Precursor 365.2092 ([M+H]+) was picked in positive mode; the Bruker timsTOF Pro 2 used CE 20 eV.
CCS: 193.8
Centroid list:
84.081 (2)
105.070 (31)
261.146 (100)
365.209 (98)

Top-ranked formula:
C20H24N6O
Canonical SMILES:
CC(c1ccccc1)N1CCC(NC(=O)c2cnc3c(c2)nnn3C)CC1
Compound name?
3-methyl-N-[1-(1-phenylethyl)piperidin-4-yl]-3H-[1,2,3]triazolo[4,5-b]pyridine-6-carboxamide
